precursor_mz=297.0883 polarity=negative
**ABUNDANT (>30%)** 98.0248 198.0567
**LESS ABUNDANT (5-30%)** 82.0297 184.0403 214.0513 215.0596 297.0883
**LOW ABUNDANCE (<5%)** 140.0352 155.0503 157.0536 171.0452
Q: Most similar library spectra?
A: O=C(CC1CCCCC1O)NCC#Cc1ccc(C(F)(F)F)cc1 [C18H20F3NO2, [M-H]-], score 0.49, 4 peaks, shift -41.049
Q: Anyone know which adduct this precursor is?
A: [M-H]-
Q: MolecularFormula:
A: C16H14N2O4
Q: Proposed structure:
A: Cc1cc(OCC(=O)Nc2ccc(O)c3ccccc23)no1
Q: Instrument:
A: Bruker timsTOF Pro 2
Q: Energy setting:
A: 20 eV
Q: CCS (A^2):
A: 163.7
